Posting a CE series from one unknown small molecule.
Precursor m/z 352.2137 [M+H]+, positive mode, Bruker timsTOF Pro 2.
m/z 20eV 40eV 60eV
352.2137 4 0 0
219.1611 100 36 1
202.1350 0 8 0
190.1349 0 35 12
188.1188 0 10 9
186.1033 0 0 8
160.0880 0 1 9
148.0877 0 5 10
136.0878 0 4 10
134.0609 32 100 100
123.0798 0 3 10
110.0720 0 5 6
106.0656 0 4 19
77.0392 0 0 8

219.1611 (C12H19N4+) dominates at low energy and 134.0609 (C8H8NO+) at high energy.
Annotated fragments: 219.1611 C12H19N4+, 190.1349 C11H16N3+, 188.1188 C11H14N3+, 148.0877 C8H10N3+, 136.0878 C7H10N3+, 134.0609 C8H8NO+, 106.0656 C7H8N+
Which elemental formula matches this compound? C20H25N5O
Structure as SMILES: Cc1cnccc1CC(=O)N1CC(c2nc(C3CC3)n[nH]2)C(C2CC2)C1
